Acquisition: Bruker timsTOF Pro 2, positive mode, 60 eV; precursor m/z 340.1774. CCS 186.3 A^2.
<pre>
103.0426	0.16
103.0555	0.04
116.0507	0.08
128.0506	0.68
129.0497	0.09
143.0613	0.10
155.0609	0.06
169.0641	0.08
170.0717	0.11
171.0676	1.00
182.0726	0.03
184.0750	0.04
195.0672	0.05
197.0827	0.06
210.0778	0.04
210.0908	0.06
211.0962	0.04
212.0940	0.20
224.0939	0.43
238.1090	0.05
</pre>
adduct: [M+H]+
formula: C18H21N5O2
precursor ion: C18H22N5O2+
fragments: 238.1090 C13H12N5+, 224.0939 C12H10N5+, 212.0940 C11H10N5+, 210.0778 C11H8N5+, 197.0827 C11H9N4+, 195.0672 C11H7N4+
smiles: OC(CNc1cc(-c2ccccc2)nc2ncnn12)COCC1CC1
